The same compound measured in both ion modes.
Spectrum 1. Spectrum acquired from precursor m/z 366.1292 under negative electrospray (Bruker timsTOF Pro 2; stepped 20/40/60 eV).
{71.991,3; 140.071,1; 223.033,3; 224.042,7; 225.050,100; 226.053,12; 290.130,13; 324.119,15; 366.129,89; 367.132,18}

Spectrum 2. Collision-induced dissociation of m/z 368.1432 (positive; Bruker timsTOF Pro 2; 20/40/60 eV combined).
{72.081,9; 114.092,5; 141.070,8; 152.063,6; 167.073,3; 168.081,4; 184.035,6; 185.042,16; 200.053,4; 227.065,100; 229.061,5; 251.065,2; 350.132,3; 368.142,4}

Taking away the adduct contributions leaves 367.1365 from 366.1292 as [M-H]-, 367.1359 from 368.1432 as [M+H]+.
formula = C20H21N3O2S
fragments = from the [M-H]- precursor, 324.119 C18H18N3OS-; 225.050 C13H9N2S-; 224.042 C13H8N2S-
smiles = CC(=O)NC(C(=O)Nc1nc(-c2ccc3ccccc3c2)cs1)C(C)C
